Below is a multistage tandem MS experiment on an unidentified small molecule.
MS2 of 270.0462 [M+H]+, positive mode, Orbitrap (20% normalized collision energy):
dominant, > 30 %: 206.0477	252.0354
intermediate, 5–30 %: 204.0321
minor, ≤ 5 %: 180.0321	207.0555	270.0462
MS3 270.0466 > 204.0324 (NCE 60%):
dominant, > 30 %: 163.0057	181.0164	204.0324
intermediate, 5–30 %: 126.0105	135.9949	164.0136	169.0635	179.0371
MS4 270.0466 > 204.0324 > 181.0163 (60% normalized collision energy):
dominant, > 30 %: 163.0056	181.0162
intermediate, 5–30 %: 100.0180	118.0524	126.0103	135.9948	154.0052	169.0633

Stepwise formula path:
C11H13ClN3OS+ -(CH6OS)-> C10H7ClN3+
1. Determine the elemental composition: C11H12ClN3OS
2. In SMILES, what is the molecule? C[S+]([O-])CCNc1ccc2cc(Cl)cnc2n1
